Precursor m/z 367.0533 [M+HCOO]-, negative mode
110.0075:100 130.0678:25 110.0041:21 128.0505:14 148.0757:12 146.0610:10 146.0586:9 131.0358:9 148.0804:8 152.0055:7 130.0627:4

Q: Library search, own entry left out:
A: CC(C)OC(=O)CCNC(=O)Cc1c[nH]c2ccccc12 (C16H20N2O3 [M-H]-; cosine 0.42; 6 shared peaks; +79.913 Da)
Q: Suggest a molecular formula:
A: C15H15ClN2O2S
Q: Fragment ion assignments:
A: 148.0757 C9H10NO-; 146.0610 C9H8NO-; 130.0678 C9H8N-; 128.0505 C9H6N-; 110.0075 C5H4NS-
Q: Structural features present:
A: alcohol; urea; benzene ring; thiophene; aryl chloride
Q: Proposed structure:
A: O=C(NCc1ccc(Cl)s1)NC1c2ccccc2CC1O
Q: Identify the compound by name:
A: 1-[(5-chlorothiophen-2-yl)methyl]-3-[(1R,2S)-2-hydroxy-2,3-dihydro-1H-inden-1-yl]urea
Q: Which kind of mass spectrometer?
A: Bruker timsTOF Pro 2
Q: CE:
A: 60 eV
Q: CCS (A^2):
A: 186.2
